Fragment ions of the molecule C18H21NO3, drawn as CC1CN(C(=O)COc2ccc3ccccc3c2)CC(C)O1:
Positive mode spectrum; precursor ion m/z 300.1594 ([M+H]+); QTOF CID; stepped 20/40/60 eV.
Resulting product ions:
#mass/charge|Abundance %|Ion
300.1600|100|C18H22NO3+
128.1075|67|C7H14NO+
157.0651|48|C11H9O+
127.0547|42|C10H7+
129.0702|38|C10H9+
98.0968|36|C6H12N+
116.1075|35|C6H14NO+
144.0575|28|C10H8O+
100.0761|27|C5H10NO+
128.0628|25|C10H8+
185.0603|24|C12H9O2+
156.1022|22|C8H14NO2+
114.0917|16|C6H12NO+
70.0652|14|C4H8N+
113.0839|14|C6H11NO+
142.0866|13|C7H12NO2+
CCS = 177.5
